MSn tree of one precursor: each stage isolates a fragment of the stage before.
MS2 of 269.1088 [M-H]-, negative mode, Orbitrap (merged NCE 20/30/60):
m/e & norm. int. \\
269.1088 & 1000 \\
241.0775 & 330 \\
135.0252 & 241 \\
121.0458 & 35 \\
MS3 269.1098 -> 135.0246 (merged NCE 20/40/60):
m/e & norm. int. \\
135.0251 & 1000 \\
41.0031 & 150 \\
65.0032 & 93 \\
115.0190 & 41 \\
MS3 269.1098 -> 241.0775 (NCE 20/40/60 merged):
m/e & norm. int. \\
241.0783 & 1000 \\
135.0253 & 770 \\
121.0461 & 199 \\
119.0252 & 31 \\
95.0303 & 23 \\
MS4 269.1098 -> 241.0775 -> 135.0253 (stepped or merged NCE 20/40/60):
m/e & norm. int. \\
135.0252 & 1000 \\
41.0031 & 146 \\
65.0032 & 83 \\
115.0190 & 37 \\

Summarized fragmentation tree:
C16H14FN2O- -(C2H4)-> C14H10FN2O- -(C6H6N2)-> C8H4FO-
formula: C16H15FN2O
smiles: O=C(Nc1ccncc1)C1(c2ccc(F)cc2)CCC1
